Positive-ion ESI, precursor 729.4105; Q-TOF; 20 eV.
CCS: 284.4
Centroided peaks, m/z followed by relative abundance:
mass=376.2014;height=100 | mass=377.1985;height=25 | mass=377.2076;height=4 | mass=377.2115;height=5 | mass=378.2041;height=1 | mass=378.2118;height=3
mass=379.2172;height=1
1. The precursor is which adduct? [2M+Na]+
2. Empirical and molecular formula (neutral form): C21H27N3O2
3. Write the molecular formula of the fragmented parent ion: C42H54N6NaO4+
